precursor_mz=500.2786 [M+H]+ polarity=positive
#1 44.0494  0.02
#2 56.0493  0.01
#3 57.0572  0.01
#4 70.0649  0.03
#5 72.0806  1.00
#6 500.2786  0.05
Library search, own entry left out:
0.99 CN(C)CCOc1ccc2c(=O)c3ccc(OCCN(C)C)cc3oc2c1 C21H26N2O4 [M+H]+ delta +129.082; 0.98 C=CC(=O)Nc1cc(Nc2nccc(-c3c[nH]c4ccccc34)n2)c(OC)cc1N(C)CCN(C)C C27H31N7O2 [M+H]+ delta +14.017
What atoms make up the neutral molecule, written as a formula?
C28H33N7O2
Report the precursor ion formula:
C28H34N7O2+
Classification:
Organoheterocyclic compounds > Indoles and derivatives > N-alkylindoles
Which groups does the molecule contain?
amide; methoxy; tertiary amine; aniline nitrogen; benzene ring; indole; pyrimidine
Please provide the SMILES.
C=CC(=O)Nc1cc(Nc2nccc(-c3cn(C)c4ccccc34)n2)c(OC)cc1N(C)CCN(C)C
Compound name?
osimertinib
Instrument:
Orbitrap ID-X
Collision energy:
stepped or merged NCE 20/30/60
